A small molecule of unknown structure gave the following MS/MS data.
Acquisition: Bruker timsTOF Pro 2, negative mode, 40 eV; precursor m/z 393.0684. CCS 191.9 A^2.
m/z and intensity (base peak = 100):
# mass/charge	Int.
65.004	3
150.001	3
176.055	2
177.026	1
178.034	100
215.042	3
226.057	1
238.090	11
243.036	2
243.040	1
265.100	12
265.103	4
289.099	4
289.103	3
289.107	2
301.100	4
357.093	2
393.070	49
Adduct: [M-H]-
Formula: C18H19ClN2O4S
Groups: amide, morpholine, furan, thiophene, aryl chloride
Smiles: O=C(Nc1sc2c(c1C(=O)N1CCOCC1)CCCC2)c1ccc(Cl)o1
Name: 5-chloro-N-[3-(morpholine-4-carbonyl)-4,5,6,7-tetrahydro-1-benzothiophen-2-yl]furan-2-carboxamide
